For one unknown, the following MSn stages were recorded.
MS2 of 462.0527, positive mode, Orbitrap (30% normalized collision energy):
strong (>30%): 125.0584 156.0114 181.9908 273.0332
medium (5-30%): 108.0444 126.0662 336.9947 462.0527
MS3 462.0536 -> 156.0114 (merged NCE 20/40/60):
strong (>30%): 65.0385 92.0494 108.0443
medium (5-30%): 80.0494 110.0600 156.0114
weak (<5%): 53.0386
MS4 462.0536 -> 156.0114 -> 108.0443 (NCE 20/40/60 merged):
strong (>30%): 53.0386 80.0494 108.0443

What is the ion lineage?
C18H16N5O6S2+ -(C12H10N4O4S)-> C6H6NO2S+ -(OS)-> C6H6NO+
1. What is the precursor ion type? [M+H]+
2. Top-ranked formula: C18H15N5O6S2
3. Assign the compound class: Benzenesulfonamides
4. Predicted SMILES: COc1nccnc1NS(=O)(=O)c1ccc(NC(=O)C=Cc2ccc([N+](=O)[O-])s2)cc1
5. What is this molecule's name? Necrosulfonamide
